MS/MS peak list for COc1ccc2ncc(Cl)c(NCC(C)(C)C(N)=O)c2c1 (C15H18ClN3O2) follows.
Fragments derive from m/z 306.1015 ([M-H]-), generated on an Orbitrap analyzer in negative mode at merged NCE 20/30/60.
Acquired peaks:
57.034 9 C3H5O-
86.061 58 C4H8NO-
192.009 11
200.082 3
207.032 11 C10H8ClN2O-
270.124 5 C15H16N3O2-
288.091 8 C15H15ClN3O-
306.101 100 C15H17ClN3O2-
